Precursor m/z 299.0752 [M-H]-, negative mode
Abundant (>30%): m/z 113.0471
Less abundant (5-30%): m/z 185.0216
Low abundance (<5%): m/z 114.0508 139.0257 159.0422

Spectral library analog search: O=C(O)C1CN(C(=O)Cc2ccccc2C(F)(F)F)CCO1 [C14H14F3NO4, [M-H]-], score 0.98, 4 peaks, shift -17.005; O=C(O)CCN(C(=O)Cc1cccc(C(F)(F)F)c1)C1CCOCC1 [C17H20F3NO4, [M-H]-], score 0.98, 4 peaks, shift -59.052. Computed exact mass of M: 300.0834. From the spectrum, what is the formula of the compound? C12H11F3N4O2. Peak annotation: 185.0216 C9H4F3O-, 159.0422 C8H6F3-, 113.0471 C3H5N4O-. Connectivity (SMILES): O=C(Cc1ccc(C(F)(F)F)cc1)NCc1n[nH]c(=O)[nH]1. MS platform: Bruker timsTOF Pro 2. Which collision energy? 40 eV. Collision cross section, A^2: 170.9.
